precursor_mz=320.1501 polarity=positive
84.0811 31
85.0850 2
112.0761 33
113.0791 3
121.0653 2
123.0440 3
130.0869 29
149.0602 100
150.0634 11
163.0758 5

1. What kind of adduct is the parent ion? [M+H]+
2. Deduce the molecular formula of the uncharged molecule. C17H21NO5
3. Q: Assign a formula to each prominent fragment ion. 163.0758 C10H11O2+; 149.0602 C9H9O2+; 130.0869 C6H12NO2+; 112.0761 C6H10NO+; 84.0811 C5H10N+
4. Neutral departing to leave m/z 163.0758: C7H11NO3
5. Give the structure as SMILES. C1COc2cc(CCC(=O)N3CCCC(C(=O)O)C3)ccc2O1
6. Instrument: Bruker timsTOF Pro 2
7. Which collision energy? 40 eV
8. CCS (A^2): 174.5
